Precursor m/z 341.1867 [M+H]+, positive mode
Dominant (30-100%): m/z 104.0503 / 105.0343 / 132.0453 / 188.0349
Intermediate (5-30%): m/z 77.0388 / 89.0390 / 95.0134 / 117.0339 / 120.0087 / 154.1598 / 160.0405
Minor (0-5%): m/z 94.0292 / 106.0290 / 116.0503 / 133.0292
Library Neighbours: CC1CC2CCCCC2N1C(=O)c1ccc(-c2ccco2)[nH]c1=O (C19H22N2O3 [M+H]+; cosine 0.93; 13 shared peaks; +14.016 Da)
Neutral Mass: 340.1787
Formula: C20H24N2O3
Smiles: O=C(c1ccc(-c2ccco2)[nH]c1=O)N1CCC2(CCCCC2)CC1
Instrument: Bruker timsTOF Pro 2
Collision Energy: 60 eV
Ccs: 184.4
